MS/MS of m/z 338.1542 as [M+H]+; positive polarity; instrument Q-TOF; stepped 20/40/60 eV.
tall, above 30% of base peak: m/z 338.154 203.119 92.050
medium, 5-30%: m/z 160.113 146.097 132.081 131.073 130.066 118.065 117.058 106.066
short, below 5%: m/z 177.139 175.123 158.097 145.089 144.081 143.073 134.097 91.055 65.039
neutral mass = 337.1460
precursor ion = C16H24N3O3S+
fragments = 203.119 C12H15N2O+, 160.113 C11H14N+, 146.097 C10H12N+, 132.081 C9H10N+, 92.050 C6H6N+
formula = C16H23N3O3S
rdbe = 7
groups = urea, pyridine, piperidine
smiles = c1(CC2CCN(C(=O)NC3CCS(=O)(=O)C3)CC2)cccnc1
